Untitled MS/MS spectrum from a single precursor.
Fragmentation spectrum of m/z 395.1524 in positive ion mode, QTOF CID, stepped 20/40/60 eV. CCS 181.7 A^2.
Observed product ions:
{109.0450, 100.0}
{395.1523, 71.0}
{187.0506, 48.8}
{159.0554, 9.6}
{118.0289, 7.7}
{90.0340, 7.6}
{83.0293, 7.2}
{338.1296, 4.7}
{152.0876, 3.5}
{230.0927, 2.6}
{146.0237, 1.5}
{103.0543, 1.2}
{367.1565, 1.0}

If [M+H]+ is correct, the neutral compound is 395.1524 - 1.0073 = 394.1451 Da.
145 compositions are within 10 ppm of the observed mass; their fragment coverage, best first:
C16H22F4N4OS +0.2 ppm, 100%
C18H20F2N4O4 -0.4 ppm, 100%
C14H19FN10OS +0.8 ppm, 100%
C21H19FN4O3 +2.5 ppm, 100%
Fragments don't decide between C21H19FN4O3 and C18H20F2N4O4 here. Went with C21H19FN4O3 (+2.5 ppm, RDBE 14).
Peak-by-peak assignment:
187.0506 C10H7N2O2+, loss of C11H13FN2O
159.0554 C9H7N2O+, loss of C12H13FN2O2
118.0289 C7H4NO+, loss of C14H16FN3O2
109.0450 C7H6F+, loss of C14H14N4O3; fluorobenzyl
90.0340 C6H4N+, loss of C15H16FN3O3
Cleavage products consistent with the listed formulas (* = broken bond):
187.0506 *C(=O)c1cccc(-c2nnc(C)o2)c1
159.0554 *c1cccc(-c2nnc(C)o2)c1
109.0450 *Cc1cccc(F)c1
Spectrum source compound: c1(F)cccc(CN2CCN(C(=O)c3cccc(-c4nnc(C)o4)c3)CC2=O)c1, C21H19FN4O3.
